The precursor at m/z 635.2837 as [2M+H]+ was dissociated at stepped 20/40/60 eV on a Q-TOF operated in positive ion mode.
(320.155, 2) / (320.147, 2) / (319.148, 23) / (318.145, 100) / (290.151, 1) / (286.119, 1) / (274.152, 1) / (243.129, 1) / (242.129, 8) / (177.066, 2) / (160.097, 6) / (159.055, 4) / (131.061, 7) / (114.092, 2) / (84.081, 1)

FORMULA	C16H19N3O4
FRAGMENTS	318.145 C16H20N3O4+; 242.129 C14H16N3O+; 131.061 C8H7N2+
SMILES	COCC1(C(=O)O)CCCN1C(=O)Cc1c[nH]c2ncccc12
